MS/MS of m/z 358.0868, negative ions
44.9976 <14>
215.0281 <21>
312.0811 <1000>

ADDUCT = [M+HCOO]-
FORMULA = C16H15N3O2S
NEUTRAL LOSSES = CH2O2 (formic acid from the adduct) to 312.0811
SMILES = Cc1noc(C)c1C(=O)NCc1ccnc(-c2cccs2)c1
INSTRUMENT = Orbitrap ID-X
COLLISION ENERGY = NCE 20
